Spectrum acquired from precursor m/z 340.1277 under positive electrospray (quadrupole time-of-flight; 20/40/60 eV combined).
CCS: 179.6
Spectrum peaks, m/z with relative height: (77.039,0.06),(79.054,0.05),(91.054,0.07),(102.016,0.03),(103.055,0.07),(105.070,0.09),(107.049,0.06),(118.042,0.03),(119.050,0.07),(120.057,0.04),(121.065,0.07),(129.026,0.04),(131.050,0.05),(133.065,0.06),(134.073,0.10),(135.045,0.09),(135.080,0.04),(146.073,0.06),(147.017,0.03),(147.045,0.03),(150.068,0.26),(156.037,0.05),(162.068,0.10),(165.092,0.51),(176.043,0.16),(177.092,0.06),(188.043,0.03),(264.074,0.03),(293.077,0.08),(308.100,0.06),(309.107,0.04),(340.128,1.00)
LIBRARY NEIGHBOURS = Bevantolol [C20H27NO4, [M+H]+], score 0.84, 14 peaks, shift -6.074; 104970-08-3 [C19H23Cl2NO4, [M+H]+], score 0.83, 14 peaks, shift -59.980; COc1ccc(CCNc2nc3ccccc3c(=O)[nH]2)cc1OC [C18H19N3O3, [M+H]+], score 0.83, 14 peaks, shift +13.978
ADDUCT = [M+H]+
CANDIDATE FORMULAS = C16H16F3N3O2 (+2.8 ppm), C21H19ClFN (+4.2 ppm), C15H18FN3O5 (-7.7 ppm); 64 CHNOPSFCl formulas within 10 ppm
FORMULA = C16H16F3N3O2
SMILES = COc1cc2c(cc1OC)CN(c1nccc(C(F)(F)F)n1)CC2
NAME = 6,7-dimethoxy-2-[4-(trifluoromethyl)pyrimidin-2-yl]-1,2,3,4-tetrahydroisoquinoline
